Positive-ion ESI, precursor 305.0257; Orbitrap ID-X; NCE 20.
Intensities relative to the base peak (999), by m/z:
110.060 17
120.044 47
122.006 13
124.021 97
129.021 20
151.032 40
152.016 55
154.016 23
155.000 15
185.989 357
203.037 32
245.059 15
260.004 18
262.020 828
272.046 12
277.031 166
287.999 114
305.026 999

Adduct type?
[M+H]+
What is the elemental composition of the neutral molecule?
C13H9ClN4OS
Inferred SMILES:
O=c1nc(SCc2ccccn2)nc2ccc(Cl)cn12
Assigned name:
7-chloro-2-[(2-pyridinylmethyl)sulfanyl]-4H-pyrido[1,2-a][1,3,5]triazin-4-one
